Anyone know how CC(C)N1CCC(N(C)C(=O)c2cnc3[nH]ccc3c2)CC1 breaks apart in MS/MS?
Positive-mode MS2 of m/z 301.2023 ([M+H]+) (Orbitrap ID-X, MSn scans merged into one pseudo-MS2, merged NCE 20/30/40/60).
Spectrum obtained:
ABUNDANT, above 30% of base peak:
301.2023, 145.0394, 126.1274
LESS ABUNDANT, 5-30%:
145.0508, 135.0551, 117.0446, 90.0337, 84.0806, 70.0650, 63.0228, 56.0493, 55.0541
